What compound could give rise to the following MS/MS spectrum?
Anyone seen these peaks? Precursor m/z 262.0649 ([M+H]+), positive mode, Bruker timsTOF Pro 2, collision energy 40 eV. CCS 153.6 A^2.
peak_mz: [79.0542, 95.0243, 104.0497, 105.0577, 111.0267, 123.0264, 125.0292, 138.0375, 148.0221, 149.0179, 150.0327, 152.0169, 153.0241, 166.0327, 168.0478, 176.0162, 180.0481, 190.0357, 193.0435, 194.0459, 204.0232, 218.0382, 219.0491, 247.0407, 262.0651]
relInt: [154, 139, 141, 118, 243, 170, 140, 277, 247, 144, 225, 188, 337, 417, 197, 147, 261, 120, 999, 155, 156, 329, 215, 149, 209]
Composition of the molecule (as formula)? C12H11N3O2S. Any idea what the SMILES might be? CCc1c(C)sc2nc(-c3ccon3)[nH]c(=O)c12.
